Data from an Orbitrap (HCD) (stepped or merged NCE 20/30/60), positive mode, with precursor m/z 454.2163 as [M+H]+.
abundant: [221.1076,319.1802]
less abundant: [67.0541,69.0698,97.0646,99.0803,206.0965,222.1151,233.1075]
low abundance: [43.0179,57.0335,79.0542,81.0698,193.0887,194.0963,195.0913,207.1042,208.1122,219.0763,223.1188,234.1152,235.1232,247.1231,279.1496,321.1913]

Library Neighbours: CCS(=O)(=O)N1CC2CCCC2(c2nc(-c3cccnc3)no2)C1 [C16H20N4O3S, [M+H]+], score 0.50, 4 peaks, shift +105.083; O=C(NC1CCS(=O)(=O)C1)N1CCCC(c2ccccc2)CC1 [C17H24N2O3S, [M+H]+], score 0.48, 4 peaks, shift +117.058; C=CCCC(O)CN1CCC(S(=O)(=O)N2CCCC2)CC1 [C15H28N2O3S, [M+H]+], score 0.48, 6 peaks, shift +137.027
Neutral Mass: 453.2086
Formula: C25H31N3O3S
Smiles: O=S1(=O)CCN(Cc2cc(NCC3CCOCC3)c3[nH]c(-c4ccccc4)cc3c2)CC1
